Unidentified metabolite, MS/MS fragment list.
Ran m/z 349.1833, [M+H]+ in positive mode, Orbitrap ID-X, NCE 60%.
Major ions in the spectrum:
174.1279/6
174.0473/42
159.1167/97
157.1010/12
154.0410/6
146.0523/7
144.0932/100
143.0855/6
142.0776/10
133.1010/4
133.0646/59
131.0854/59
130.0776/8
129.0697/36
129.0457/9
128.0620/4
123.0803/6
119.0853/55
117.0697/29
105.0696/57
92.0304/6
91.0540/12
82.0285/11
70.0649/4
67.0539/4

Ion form [M+H]+; neutral M computed as 349.1833 - 1.0073 = 348.1760.
21 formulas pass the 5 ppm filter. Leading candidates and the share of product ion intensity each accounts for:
C18H22F2N4O -0.4 ppm, 100%
C20H26ClFN2 -2.4 ppm, 94%
C13H20N10O2 -3.0 ppm, 90%
C15H23F3N4O2 -3.7 ppm, 92%
m/z 82.0285 is explained by C18H22F2N4O as C4H4NO+; no subformula of C20H26ClFN2 matches it.
Fragments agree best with C18H22F2N4O, which has 9 rings plus double bonds and a -0.4 ppm error.
Candidate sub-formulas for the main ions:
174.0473 C6H6F2N3O+, loss of C12H17N
159.1167 C12H15+, loss of C6H8F2N4O
131.0854 C10H11+, loss of C8H12F2N4O
119.0853 C9H11+, loss of C9H12F2N4O
105.0696 C8H9+, loss of C10H14F2N4O
Substructure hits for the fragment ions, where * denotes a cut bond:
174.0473 *C(=O)Nc1cnn(CC(F)F)c1
159.1167 *CCC(C*)c1cc(C)cc(C)c1
119.0853 *C(*)c1cc(C)cc(C)c1
105.0696 *c1cc(C)cc(C)c1
Formula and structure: C18H22F2N4O; Cc1cc(C)cc(C2CCN(C(=O)Nc3cnn(CC(F)F)c3)C2)c1
